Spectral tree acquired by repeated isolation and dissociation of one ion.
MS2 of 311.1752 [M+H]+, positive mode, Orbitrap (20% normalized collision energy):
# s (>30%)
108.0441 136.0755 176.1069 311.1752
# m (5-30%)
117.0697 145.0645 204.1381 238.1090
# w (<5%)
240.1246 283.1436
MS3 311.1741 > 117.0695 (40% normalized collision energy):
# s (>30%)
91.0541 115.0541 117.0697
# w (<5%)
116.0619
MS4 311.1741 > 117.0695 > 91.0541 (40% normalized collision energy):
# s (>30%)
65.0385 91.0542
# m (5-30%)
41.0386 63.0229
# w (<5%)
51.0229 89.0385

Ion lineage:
C19H23N2O2+ -(C10H14N2O2)-> C9H9+ -(C2H2)-> C7H7+
Question: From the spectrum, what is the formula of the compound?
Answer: C19H22N2O2
Question: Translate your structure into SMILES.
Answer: CCOc1ncccc1CN(C)C(=O)C1(c2ccccc2)CC1
Question: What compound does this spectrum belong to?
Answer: N-[(2-ETHOXYPYRIDIN-3-YL)METHYL]-N-METHYL-1-PHENYLCYCLOPROPANE-1-CARBOXAMIDE
